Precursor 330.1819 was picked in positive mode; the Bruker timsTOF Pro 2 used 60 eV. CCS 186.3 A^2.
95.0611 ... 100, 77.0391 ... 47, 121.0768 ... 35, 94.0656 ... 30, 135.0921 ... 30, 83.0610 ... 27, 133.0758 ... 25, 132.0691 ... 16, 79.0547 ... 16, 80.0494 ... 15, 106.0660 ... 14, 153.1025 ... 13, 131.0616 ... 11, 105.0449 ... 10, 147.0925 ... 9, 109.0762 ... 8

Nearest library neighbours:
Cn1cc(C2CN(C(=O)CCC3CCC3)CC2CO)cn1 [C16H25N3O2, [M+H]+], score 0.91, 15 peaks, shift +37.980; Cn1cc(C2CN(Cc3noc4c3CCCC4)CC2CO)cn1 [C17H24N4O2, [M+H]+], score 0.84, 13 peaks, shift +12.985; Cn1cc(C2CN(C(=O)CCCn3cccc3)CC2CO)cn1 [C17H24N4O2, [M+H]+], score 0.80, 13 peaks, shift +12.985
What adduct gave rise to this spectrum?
[M+H]+
Formulas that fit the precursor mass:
C10H25ClFN7O2 (+1.2 ppm), C18H23N3O3 (+2.1 ppm), C12H24N7O2P (+5.2 ppm); 35 CHNOPSFCl formulas within 10 ppm
Which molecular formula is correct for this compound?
C18H23N3O3
Peak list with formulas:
135.0921 C8H11N2+, 133.0758 C8H9N2+, 132.0691 C8H8N2+, 121.0768 C7H9N2+, 95.0611 C5H7N2+, 94.0656 C6H8N+, 83.0610 C4H7N2+, 77.0391 C6H5+
Degree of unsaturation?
9
Which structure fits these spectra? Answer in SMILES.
Cn1cc(C2CN(C(=O)CCOc3ccccc3)CC2CO)cn1
